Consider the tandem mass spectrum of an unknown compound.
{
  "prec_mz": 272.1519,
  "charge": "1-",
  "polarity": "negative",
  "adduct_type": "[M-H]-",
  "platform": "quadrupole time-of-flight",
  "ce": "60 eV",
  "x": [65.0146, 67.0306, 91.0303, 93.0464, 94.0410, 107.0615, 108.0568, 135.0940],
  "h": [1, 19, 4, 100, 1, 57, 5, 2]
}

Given [M-H]-, one obtains M = 272.1519 + 1.0073 = 273.1592 Da.
Only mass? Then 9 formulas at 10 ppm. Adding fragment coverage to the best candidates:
C14H19N5O +0.8 ppm, 100%
C11H20FN5O2 -3.4 ppm, 100%
C12H24N3O2P -5.3 ppm, 100%
C13H24ClN3O -5.9 ppm, 98%
Coverage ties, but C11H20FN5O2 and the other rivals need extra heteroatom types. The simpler C14H19N5O is right (+0.8 ppm; RDBE 8).
Key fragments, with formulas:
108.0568 C5H6N3-, loss of C9H12N2O
93.0464 C5H5N2-, loss of C9H13N3O
91.0303 C5H3N2-, loss of C9H15N3O
67.0306 C3H3N2-, loss of C11H15N3O
Compound: 2-methyl-4-(propan-2-yl)-N-[1-(1H-pyrazol-4-yl)ethyl]pyrimidine-5-carboxamide. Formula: C14H19N5O. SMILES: Cc1ncc(C(=O)NC(C)c2cn[nH]c2)c(C(C)C)n1.
